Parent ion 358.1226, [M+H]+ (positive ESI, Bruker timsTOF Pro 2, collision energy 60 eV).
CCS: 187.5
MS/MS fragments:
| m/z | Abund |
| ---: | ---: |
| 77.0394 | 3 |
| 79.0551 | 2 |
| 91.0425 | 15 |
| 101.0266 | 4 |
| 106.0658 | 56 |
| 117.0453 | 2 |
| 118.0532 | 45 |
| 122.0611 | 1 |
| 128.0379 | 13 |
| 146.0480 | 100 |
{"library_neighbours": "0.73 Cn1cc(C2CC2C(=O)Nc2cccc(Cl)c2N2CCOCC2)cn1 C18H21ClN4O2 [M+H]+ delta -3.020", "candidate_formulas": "C14H22ClF2NO5 (-0.4 ppm), C18H19N3O3S (+1.7 ppm), C11H19F3N5O3P (-6.8 ppm), C15H21Cl2N5O (+8.4 ppm); 86 CHNOPSFCl formulas within 10 ppm", "formula": "C18H19N3O3S", "groups": "aniline nitrogen, sulfonamide, benzene ring", "smiles": "CCCCc1ccc(NS(=O)(=O)c2ccc3[nH]c(=O)cnc3c2)cc1", "name": "N-(4-butylphenyl)-2-oxo-1,2-dihydroquinoxaline-6-sulfonamide"}
